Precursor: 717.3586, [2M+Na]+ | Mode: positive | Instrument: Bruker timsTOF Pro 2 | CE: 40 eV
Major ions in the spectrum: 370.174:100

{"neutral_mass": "347.1845", "formula": "C18H25N3O4"}
